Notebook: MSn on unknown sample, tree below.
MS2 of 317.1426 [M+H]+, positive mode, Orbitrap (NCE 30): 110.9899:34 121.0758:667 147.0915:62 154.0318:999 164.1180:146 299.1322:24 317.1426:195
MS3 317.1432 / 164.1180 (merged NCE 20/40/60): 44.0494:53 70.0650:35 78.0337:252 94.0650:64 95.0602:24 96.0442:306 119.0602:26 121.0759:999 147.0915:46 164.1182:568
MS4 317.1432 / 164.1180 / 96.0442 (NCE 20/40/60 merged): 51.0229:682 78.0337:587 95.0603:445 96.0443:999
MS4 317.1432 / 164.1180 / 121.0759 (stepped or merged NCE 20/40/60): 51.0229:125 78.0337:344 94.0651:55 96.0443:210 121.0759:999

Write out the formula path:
C16H21N4OS+, minus C7H7NOS gives C9H14N3+, minus C2H5N gives C7H9N2+
Formula: C16H20N4OS
Smiles: O=C(NCCN1CCN(c2ccccn2)CC1)c1cccs1
